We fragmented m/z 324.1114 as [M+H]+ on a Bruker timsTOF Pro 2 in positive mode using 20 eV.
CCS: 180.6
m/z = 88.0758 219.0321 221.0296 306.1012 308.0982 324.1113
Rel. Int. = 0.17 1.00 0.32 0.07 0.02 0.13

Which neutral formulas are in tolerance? C15H18ClN3O3 (+1.4 ppm), C11H19F2N5S2 (-2.7 ppm), C13H14F5N3O (-4.9 ppm), C16H13N5O3 (+7.1 ppm), C18H14FN3O2 (-8.9 ppm); 55 CHNOPSFCl formulas within 10 ppm
Based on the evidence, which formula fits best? C15H18ClN3O3
Main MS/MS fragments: 306.1012 C15H17ClN3O2+; 219.0321 C11H8ClN2O+; 88.0758 C4H10NO+
Compound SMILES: Cc1nn(-c2ccc(Cl)cc2)cc1C(=O)NC(C)(CO)CO
